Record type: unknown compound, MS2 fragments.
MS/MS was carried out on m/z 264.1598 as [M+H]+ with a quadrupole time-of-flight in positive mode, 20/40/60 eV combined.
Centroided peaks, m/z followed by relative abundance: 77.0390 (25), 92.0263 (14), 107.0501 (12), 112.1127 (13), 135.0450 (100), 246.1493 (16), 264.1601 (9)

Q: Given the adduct [M+H]+, what is the neutral mass? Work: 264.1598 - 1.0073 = 263.1525 Da.
Neutral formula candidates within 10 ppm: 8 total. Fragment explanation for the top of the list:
C8H21N7OS -1.2 ppm, 71%
C15H21NO3 +1.4 ppm, 100%
C10H22ClN5O +4.7 ppm, 79%
C13H18FN5 -8.0 ppm, 29%
Selected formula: C15H21NO3 (error +1.4 ppm, RDBE 6).
Major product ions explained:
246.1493 C15H20NO2+, loss of water (H2O)
135.0450 C8H7O2+, loss of C7H15NO; methylenedioxybenzyl or methoxybenzoyl
112.1127 C7H14N+, loss of C8H8O3
107.0501 C7H7O+, loss of C8H15NO2
92.0263 C6H4O+, loss of C9H18NO2
77.0390 C6H5+, loss of C9H17NO3; phenyl
Suggested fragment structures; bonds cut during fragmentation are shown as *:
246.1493 *C(C)C1CCCCN1C(=O)c1ccc(OC)cc1
135.0450 *C(=O)c1ccc(OC)cc1
112.1127 *C(C)C1CCCCN1*
107.0501 *c1ccc(OC)cc1
Structure: COc1ccc(C(=O)N2CCCCC2C(C)O)cc1 (C15H21NO3).
